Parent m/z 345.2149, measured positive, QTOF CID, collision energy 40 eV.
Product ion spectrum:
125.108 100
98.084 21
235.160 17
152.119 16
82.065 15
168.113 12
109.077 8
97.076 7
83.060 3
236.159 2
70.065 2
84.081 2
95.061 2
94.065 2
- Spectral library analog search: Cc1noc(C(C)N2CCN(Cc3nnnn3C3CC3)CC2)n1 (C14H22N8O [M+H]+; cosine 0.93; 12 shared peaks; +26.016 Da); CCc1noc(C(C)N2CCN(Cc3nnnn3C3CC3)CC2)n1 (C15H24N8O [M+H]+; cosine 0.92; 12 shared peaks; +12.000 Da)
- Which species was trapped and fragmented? [M+H]+
- Possible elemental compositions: C16H24N8O (+0.9 ppm), C10H26F2N8O3 (-5.7 ppm), C20H28N2O3 (-6.9 ppm), C12H30ClFN6O2 (-7.7 ppm), C16H29FN4OS (+8.8 ppm); 26 CHNOPSFCl formulas within 10 ppm
- What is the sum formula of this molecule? C16H24N8O
- List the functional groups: tertiary amine; piperazine
- Assigned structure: CC(c1nc(C2CC2)no1)N1CCN(Cc2nnnn2C2CC2)CC1
